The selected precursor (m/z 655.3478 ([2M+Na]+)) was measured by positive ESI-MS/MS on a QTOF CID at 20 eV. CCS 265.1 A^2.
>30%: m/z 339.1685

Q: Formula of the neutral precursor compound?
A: C18H24N2O3
Q: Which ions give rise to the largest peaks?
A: 339.1685 C18H24N2NaO3+
